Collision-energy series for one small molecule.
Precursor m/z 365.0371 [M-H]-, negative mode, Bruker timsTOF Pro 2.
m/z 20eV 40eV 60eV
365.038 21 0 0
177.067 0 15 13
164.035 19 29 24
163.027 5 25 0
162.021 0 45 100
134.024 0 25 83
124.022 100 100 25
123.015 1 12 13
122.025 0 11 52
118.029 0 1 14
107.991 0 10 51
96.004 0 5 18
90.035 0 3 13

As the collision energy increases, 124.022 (C6H6NS-) gives way to 162.021 (C8H4NO3-) as the dominant ion.
Fragments: 177.067 C9H9N2O2-; 164.035 C8H6NO3-; 162.021 C8H4NO3-; 134.024 C7H4NO2-; 124.022 C6H6NS-; 123.015 C6H5NS-; 122.025 C6H4NO2-; 118.029 C7H4NO-
Formula: C16H15ClN2O4S
Smiles: CN(Cc1ccc(Cl)s1)C(=O)COc1cccc2c1NC(=O)CO2
